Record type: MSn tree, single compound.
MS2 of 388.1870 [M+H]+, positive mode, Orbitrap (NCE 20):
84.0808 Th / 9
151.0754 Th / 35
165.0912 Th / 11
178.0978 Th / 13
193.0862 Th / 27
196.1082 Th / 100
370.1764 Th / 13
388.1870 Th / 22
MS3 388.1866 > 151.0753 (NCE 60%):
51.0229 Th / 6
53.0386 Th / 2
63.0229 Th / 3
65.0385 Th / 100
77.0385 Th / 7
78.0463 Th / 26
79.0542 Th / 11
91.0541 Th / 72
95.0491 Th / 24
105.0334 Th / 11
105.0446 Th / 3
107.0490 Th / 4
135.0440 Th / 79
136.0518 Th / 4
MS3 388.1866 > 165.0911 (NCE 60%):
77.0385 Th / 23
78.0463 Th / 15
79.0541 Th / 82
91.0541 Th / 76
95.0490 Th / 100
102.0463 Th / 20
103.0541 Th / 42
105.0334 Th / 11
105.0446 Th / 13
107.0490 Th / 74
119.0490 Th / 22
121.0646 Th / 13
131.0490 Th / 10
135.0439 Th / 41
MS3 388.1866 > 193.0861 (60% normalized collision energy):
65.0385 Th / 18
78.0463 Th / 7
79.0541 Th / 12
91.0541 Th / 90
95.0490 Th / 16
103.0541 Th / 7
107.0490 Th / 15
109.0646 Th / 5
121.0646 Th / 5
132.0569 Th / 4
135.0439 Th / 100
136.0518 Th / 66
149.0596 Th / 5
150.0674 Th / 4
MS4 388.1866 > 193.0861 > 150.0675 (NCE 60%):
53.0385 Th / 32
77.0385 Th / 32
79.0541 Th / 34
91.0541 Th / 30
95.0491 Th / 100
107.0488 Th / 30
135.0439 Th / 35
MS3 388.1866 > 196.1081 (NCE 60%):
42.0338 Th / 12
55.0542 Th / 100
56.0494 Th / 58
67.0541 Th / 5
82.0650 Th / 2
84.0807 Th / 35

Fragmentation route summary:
C20H26N3O5+ -(C11H15N3O3)-> C9H11O2+
C20H26N3O5+ -(C10H13N3O3)-> C10H13O2+
C20H26N3O5+ -(C9H13N3O2)-> C11H13O3+ -(C2H3O)-> C9H10O2+
C20H26N3O5+ -(C11H12O3)-> C9H14N3O2+
{"formula": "C20H25N3O5", "smiles": "COc1cccc(CCC(=O)N2CCC(n3cc(C(=O)O)cn3)CC2)c1OC"}
